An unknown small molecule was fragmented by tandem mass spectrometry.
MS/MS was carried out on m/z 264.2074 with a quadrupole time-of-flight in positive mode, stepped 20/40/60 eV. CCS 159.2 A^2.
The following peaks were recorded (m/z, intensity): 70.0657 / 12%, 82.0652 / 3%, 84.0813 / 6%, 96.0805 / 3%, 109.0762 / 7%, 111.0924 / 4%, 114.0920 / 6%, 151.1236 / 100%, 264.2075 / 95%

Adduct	[M+H-H2O]+
Neutral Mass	281.2103
Precursor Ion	C15H26N3O+
Fragments	151.1236 C9H15N2+, 109.0762 C6H9N2+, 70.0657 C4H8N+
Diagnostic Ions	70.0657 = pyrrolinium (proline/pyrrolidine immonium)
Formula	C15H27N3O2
Rdbe	4
Groups	amide; secondary amine; pyrrolidine
Name	N-cyclopropyl-2-{[(oxolan-2-yl)methyl]amino}-N-[(pyrrolidin-2-yl)methyl]acetamide
Smiles	O=C(CNCC1CCCO1)N(CC1CCCN1)C1CC1
